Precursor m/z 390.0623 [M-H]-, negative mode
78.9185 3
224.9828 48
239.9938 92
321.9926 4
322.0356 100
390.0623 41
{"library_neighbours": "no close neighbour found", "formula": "C16H16F3NO5S", "groups": "alcohol, sulfonamide, benzene ring, furan, trifluoromethyl", "smiles": "O=S(=O)(NCC(O)(c1ccco1)C1CC1)c1ccc(OC(F)(F)F)cc1", "instrument": "Orbitrap ID-X", "collision_energy": "NCE 30"}
